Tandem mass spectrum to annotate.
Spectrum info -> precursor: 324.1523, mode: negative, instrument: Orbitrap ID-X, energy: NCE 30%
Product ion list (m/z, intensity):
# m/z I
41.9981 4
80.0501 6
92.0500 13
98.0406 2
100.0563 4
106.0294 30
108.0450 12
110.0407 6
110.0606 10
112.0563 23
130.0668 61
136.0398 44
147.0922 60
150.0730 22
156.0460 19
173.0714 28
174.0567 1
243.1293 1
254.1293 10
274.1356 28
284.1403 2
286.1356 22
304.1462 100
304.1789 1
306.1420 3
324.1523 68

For [M-H]- the neutral molecule weighs 324.1523 + 1.0073 = 325.1596.
15 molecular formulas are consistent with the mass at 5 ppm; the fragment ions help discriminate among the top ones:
C19H20FN3O +1.6 ppm, 58%
C16H21F2N3O2 -1.9 ppm, 77%
C9H18F3N9O +2.9 ppm, 55%
C17H25FNO2P -3.4 ppm, 76%
C18H25ClFNO -4.0 ppm, 59%
m/z 147.0922 is explained by C16H21F2N3O2 as C9H11N2-; no subformula of C17H25FNO2P matches it.
Fragment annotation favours C16H21F2N3O2, with a -1.9 ppm error and RDBE of 7.
Explaining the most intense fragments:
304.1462 C16H19FN3O2-, loss of hydrogen fluoride (FH)
274.1356 C15H17FN3O-, loss of CH3FO
173.0714 C10H9N2O-, loss of C6H11F2NO
147.0922 C9H11N2-, loss of C7H9F2NO2
136.0398 C7H6NO2-, loss of C9H14F2N2
Likely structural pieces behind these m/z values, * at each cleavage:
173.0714 *C(=O)Nc1cnc2c(c1)CCCC2
147.0922 *Nc1cnc2c(c1)CCCC2
Solution: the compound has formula C16H21F2N3O2 and SMILES O=C(Nc1cnc2c(c1)CCCC2)N1CCC(F)(F)C(CO)C1.
Mirror-image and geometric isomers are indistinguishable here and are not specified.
